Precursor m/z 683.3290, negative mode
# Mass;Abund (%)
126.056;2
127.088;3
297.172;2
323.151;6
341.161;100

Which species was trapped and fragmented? [2M-H]-
Formula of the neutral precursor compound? C18H22N4O3
Q: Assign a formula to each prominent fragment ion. 341.161 C18H21N4O3-; 323.151 C18H19N4O2-; 127.088 C6H11N2O-
Structure, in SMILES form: O=C(CN1CCCC1C(=O)O)NCc1ccccc1Cn1cccn1
Instrument: Bruker timsTOF Pro 2
CE: stepped 20/40/60 eV
CCS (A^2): 253.4
